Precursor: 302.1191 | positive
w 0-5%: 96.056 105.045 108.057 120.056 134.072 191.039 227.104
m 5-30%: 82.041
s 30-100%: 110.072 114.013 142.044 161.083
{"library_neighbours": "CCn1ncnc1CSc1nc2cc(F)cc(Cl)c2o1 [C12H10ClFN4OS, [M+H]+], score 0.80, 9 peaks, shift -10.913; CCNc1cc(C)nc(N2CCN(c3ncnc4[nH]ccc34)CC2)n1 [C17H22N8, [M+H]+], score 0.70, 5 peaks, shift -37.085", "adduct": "[M+H]+", "formula": "C13H15N7S", "fragments": "161.083 C8H9N4+, 142.044 C5H8N3S+, 114.013 C3H4N3S+", "smiles": "c1(-c2cccnc2)nnc(SCc2ncnn2CC)n1C", "instrument": "Bruker timsTOF Pro 2", "collision_energy": "40 eV", "ccs": "170.7"}
